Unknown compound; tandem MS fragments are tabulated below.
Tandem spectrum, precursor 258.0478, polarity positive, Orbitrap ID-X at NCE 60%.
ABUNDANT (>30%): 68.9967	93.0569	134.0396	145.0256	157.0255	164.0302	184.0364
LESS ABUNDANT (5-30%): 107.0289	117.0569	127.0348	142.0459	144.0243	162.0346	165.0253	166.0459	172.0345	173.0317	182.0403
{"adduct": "[M+H]+", "neutral_mass": "257.0412", "precursor_ion": "C10H7F3N3O2+", "fragments": "145.0256 C7H4F3+, 127.0348 C7H5F2+, 107.0289 C7H4F+", "formula": "C10H6F3N3O2", "rdbe": "8", "groups": "carboxylic acid; benzene ring; trifluoromethyl", "smiles": "n1nn(-c2cccc(C(F)(F)F)c2)cc1C(=O)O"}
